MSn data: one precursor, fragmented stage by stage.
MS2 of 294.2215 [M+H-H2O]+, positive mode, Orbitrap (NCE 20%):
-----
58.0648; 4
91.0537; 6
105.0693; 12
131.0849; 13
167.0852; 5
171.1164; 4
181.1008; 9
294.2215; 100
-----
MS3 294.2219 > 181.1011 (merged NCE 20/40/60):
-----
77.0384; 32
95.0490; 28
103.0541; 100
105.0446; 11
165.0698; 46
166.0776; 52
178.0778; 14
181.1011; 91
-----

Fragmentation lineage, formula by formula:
C21H28N+ -(C7H15N)-> C14H13+
formula	C21H29NO
smiles	CN(C)CCCC(C)(O)C(Cc1ccccc1)c1ccccc1
